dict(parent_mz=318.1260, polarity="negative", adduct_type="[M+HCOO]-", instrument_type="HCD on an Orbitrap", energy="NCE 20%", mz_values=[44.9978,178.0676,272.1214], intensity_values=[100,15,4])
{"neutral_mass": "273.1277", "candidate_formulas": "C15H16FN3O (+0.2 ppm), C7H18ClF2N7 (-0.8 ppm), C7H20FN5O3S (+2.6 ppm); 7 CHNOPSFCl formulas within 5 ppm", "formula": "C15H16FN3O", "fragments": "272.1214 C15H15FN3O-, 178.0676 C10H9FNO-", "smiles": "Cc1[nH]ncc1CNC(=O)C1CC1c1ccc(F)cc1"}
